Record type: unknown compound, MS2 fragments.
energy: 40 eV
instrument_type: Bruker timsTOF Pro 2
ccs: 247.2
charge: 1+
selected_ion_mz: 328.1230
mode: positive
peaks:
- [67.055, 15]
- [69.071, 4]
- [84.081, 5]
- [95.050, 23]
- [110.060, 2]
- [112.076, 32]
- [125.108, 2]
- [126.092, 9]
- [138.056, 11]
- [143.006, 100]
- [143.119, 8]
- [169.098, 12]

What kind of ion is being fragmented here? [M+H]+
Any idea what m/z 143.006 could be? C7H5ClF+
Q: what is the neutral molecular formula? C15H19ClFN3O2
Structure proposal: CNC(=O)C1CCCC1NC(=O)NCc1ccc(Cl)cc1F
